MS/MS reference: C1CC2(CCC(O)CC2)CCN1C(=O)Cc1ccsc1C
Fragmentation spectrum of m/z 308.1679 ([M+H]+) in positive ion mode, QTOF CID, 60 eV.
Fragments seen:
# Product m/z | rel. int. (%) | annotation
67.0548 | 11 | C5H7+
77.0391 | 70 | C6H5+
79.0547 | 59 | C6H7+
81.0704 | 17 | C6H9+
91.0546 | 62 | C7H7+
93.0704 | 49 | C7H9+
97.0111 | 29 | C5H5S+
105.0704 | 31 | C8H9+
107.0860 | 25 | C8H11+
108.0832 | 7 | 
111.0268 | 100 | C6H7S+
113.0422 | 5 | C6H9S+
122.0964 | 7 | C8H12N+
136.1130 | 7 | C9H14N+
150.1278 | 5 | C10H16N+
170.1544 | 25 | C10H20NO+
Collision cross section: 177.7
